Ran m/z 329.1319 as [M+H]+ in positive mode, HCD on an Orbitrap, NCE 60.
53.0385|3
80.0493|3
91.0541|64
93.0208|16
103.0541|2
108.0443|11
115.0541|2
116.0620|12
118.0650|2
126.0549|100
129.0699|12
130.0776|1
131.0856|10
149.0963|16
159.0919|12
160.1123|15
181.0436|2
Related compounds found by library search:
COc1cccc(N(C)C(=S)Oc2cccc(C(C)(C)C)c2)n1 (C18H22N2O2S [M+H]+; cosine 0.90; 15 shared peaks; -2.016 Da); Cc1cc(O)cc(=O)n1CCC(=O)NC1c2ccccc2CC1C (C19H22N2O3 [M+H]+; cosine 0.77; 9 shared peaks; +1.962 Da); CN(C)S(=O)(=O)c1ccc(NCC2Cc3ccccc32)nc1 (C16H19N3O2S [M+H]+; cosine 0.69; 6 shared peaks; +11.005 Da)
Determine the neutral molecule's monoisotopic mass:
328.1245
Possible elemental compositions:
C18H20N2O2S (+0.2 ppm), C15H18F6O (-4.8 ppm), C9H21ClN6O5 (-4.8 ppm), C20H21ClO2 (+4.9 ppm); 30 CHNOPSFCl formulas within 5 ppm
What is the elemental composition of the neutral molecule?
C18H20N2O2S
Which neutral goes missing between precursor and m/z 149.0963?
C8H8N2OS
Substructure-indicative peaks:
91.0541 = benzyl/tropylium
Class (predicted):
Benzenoids / Tetralins
Any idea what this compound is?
Liranaftate
Deduced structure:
COc1cccc(N(C)C(=S)Oc2ccc3c(c2)CCCC3)n1
